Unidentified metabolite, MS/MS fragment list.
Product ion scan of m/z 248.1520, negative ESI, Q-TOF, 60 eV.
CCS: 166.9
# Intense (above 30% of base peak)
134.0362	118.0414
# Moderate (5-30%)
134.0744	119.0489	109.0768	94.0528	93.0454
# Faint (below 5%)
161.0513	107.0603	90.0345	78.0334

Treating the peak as [M-H]- leaves a neutral of 248.1520 + 1.0073 = 249.1593 Da.
6 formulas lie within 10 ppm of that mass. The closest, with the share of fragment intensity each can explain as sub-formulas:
C12H19N5O +1.3 ppm, 99%
C9H20FN5O2 -3.3 ppm, 11%
C10H24N3O2P -5.4 ppm, 11%
C11H24ClN3O -6.1 ppm, 4%
C11H23NO5 +6.6 ppm, 4%
Record: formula C12H19N5O; mass accuracy +1.3 ppm; RDBE 6; chosen by fragment support.
Fragment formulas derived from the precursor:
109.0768 C6H9N2-, loss of C6H9N3O
94.0528 C5H6N2-, loss of C7H12N3O
93.0454 C5H5N2-, loss of C7H13N3O
So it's C(N)(c1noc(-c2cc(C(C)C)[nH]n2)n1)C(C)C, which fits C12H19N5O.
